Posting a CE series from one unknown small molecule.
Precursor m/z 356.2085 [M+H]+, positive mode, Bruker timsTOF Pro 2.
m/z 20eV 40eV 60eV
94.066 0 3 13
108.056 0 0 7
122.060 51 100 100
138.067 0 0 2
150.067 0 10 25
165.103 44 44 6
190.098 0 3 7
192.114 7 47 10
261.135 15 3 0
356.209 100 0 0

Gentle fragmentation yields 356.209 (C19H26N5O2+) as the main ion, while stronger fragmentation makes 122.060 (C7H8NO+) the main ion.
{"fragments": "261.135 C13H17N4O2+, 192.114 C10H14N3O+, 165.103 C9H13N2O+, 150.067 C7H8N3O+, 122.060 C7H8NO+, 94.066 C6H8N+", "formula": "C19H25N5O2", "smiles": "c1cc(C2CN(C(=O)c3ccc(C)n3C)CCO2)nc(N2CCCC2)n1"}
